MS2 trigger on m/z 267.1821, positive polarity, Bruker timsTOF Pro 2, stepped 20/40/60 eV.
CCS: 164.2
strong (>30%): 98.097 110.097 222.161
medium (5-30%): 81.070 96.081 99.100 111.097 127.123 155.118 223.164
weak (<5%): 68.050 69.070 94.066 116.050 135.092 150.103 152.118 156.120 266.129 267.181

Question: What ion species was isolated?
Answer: [M+H]+
Question: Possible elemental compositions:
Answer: C13H22N4O2 (+2.1 ppm), C10H23FN4O3 (-2.2 ppm), C11H27N2O3P (-4.2 ppm), C12H27ClN2O2 (-4.8 ppm), C8H23ClN8 (+5.3 ppm); 6 CHNOPSFCl formulas within 10 ppm
Question: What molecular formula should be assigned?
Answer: C13H22N4O2
Question: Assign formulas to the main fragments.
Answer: 222.161 C12H20N3O+; 155.118 C8H15N2O+; 127.123 C7H15N2+; 110.097 C7H12N+; 98.097 C6H12N+
Question: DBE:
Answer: 5
Question: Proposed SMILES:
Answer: C(c1noc(CCC)n1)N(C)C1(C(N)=O)CCCC1
Question: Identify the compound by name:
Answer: 1-{methyl[(5-propyl-1,2,4-oxadiazol-3-yl)methyl]amino}cyclopentane-1-carboxamide
